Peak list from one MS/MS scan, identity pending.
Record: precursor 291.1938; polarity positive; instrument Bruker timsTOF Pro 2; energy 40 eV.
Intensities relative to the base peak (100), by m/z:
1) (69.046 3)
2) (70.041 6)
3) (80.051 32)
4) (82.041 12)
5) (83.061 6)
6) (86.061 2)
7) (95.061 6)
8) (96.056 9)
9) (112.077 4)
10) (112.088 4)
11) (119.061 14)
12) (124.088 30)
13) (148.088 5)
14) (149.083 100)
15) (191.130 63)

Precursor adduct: [M+H]+. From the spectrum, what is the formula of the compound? C14H22N6O. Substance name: 5-{[(4R)-2-(1H-imidazol-2-yl)-4-methoxypyrrolidin-1-yl]methyl}-1-propyl-1H-1,2,4-triazole. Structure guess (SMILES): CCCn1ncnc1CN1CC(OC)CC1c1ncc[nH]1.
